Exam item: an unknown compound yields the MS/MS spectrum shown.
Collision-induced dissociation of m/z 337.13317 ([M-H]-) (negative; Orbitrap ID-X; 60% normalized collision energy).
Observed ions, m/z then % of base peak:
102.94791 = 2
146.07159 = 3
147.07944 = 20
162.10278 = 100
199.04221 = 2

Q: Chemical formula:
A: C15H22N4O3S
Q: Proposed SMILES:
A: Cc1cc2c(cc1NC(=O)NC1CCCC1)N(C)S(=O)(=O)N2C
